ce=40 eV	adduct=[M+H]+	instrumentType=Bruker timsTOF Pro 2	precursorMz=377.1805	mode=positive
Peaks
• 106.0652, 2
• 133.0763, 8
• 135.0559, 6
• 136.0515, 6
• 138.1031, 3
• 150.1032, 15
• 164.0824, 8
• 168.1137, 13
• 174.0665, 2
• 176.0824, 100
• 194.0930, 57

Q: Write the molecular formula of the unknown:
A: C16H23F3N4O3
Q: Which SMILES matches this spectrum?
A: Cn1nc(C2CCCO2)cc1NC(=O)NC(CC1CCCO1)C(F)(F)F
